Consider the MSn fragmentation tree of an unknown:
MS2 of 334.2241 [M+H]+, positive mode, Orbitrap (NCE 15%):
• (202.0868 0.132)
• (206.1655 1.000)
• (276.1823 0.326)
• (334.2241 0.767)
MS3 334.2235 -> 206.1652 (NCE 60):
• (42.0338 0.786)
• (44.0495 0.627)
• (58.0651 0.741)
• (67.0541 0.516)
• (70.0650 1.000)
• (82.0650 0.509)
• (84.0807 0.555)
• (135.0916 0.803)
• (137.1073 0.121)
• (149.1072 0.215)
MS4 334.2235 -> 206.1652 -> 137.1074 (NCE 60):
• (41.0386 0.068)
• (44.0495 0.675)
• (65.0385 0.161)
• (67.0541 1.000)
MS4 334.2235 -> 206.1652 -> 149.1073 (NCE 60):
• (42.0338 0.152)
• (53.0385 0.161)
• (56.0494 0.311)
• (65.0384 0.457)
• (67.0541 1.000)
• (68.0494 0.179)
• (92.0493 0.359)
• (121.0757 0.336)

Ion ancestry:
C17H28N5O2+ -(C5H8N2O2)-> C12H20N3+ -(C4H7N)-> C8H13N2+
C17H28N5O2+ -(C5H8N2O2)-> C12H20N3+ -(C3H7N)-> C9H13N2+
formula: C17H27N5O2
smiles: COC(C)c1noc(CN2CCCN(C3CCC(C#N)C3)CC2)n1
